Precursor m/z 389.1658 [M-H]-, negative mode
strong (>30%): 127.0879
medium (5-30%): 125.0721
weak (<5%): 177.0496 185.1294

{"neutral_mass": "390.1726", "formula": "C19H26N4O3S", "fragments": "185.1294 C9H17N2O2-; 127.0879 C6H11N2O-; 125.0721 C6H9N2O-", "smiles": "N(C(=O)N1CCC(C(=O)NCCCO)CC1)c1nc2ccc(CC)cc2s1", "name": "N1-(6-ethyl-1,3-benzothiazol-2-yl)-N4-(3-hydroxypropyl)piperidine-1,4-dicarboxamide", "instrument": "Bruker timsTOF Pro 2", "collision_energy": "60 eV", "ccs": "196.0"}
